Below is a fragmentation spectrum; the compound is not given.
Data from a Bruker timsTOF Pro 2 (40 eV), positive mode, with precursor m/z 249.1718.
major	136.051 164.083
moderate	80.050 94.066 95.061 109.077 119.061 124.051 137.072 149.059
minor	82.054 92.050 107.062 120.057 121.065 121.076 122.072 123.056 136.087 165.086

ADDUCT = [M+H]+
FORMULA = C13H20N4O
GROUPS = urea, pyrazole
SMILES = Cn1cc(NC(=O)NC2CC2(C)C)c(C2CC2)n1
